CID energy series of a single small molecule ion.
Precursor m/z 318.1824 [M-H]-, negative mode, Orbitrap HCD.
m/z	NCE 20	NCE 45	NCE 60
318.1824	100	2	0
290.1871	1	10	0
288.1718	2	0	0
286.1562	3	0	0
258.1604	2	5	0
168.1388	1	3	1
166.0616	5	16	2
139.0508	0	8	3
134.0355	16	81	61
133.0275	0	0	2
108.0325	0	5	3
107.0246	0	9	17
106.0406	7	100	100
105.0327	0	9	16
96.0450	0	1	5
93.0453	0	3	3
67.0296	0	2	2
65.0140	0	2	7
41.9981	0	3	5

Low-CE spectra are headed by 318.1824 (C17H24N3O3-); high-CE spectra are headed by 106.0406 (C5H4N3-).
{"fragments": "290.1871 C16H24N3O2-, 166.0616 C7H8N3O2-, 134.0355 C6H4N3O-, 107.0246 C5H3N2O-, 106.0406 C5H4N3-, 105.0327 C5H3N3-", "formula": "C17H25N3O3", "smiles": "C(=O)(CCC1CCCCCC1)N1Cc2[nH]ncc2C1C(=O)OC"}
